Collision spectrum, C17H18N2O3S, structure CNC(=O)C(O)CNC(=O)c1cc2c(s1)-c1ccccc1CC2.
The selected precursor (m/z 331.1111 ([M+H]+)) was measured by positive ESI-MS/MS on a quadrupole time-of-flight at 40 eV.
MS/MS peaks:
141.070 : 10, 152.063 : 6, 184.035 : 3 C12H8S+, 185.042 : 13 C12H9S+, 213.037 : 100 C13H9OS+
CCS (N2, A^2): 179.2
